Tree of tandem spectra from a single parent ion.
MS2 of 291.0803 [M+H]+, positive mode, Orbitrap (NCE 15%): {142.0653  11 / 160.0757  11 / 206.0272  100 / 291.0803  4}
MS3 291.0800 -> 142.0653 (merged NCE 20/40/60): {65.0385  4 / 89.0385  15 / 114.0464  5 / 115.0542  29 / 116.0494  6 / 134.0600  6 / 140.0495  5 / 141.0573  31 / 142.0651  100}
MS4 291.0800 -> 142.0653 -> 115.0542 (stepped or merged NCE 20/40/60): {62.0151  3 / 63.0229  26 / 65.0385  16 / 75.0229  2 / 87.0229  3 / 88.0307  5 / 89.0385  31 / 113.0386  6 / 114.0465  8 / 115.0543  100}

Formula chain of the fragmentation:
C14H15N2O3S+ -(C4H7NO3S)-> C10H8N+ -(CHN)-> C9H7+
{"formula": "C14H14N2O3S", "smiles": "c12ncccc1cccc2CS(=O)(=O)NC(=O)C1CC1"}
